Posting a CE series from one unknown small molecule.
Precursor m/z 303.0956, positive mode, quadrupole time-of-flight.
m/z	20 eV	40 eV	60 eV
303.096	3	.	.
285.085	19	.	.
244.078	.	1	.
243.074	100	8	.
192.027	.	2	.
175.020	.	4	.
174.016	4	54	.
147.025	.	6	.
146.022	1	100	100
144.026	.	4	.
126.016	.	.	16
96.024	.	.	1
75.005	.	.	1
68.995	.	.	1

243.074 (C11H10F3N2O+) is most intense at low collision energy but is overtaken by 146.022 (C6H3F3N+) at high collision energy.
Question: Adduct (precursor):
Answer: [M+H]+
Question: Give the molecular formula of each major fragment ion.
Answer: 285.085 C13H12F3N2O2+, 243.074 C11H10F3N2O+, 174.016 C7H3F3NO+, 146.022 C6H3F3N+
Question: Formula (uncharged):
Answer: C13H13F3N2O3
Question: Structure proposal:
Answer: O=C(O)CC1CCCN1C(=O)c1ncccc1C(F)(F)F
